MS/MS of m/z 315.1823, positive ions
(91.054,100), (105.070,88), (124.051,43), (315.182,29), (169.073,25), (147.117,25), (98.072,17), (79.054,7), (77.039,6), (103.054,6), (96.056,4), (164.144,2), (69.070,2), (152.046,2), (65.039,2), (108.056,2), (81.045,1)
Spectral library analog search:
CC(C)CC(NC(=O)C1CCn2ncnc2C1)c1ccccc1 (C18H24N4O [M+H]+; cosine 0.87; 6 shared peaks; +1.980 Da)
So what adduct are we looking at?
[M+H]+
Which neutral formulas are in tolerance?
C17H22N4O2 (+2.4 ppm), C15H27N2O3P (-2.9 ppm), C13H27FO7 (+3.0 ppm), C11H24F2N4O4 (-4.9 ppm), C12H28FN2O4P (-6.5 ppm); 28 CHNOPSFCl formulas within 10 ppm
Suggest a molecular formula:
C17H22N4O2
Assign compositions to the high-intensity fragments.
169.073 C6H9N4O2+; 147.117 C11H15+; 124.051 C5H6N3O+; 105.070 C8H9+; 98.072 C4H8N3+
What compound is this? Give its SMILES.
c1cc(NC(=O)C(=O)NC(C)C(C)(C)c2ccccc2)nn1C
MS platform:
Bruker timsTOF Pro 2
Which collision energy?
stepped 20/40/60 eV
CCS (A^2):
182.1
